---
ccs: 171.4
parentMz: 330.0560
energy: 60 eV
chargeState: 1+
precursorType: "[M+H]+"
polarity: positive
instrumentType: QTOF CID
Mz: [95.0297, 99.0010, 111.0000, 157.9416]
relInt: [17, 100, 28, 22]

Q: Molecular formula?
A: C14H16ClNO4S
Q: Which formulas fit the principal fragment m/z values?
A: 111.0000 C6H4Cl+
Q: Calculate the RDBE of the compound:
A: 7
Q: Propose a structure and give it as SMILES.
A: O=C(O)c1ccc(S(=O)(=O)NC2CCCC3CC32)c(Cl)c1
